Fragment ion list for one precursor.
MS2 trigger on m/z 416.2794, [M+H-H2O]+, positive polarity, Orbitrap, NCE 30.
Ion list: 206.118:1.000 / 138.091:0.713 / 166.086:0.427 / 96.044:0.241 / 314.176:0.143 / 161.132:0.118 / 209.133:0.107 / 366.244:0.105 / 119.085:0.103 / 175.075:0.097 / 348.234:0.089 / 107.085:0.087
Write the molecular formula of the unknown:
C25H39NO5
Name:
Flavichalasine F
Q: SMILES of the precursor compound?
COC1CC(=O)C23C(=O)NC(CC(C)C)C2C(C)C(C)=CC3C=C(C)CCC(O)C1O
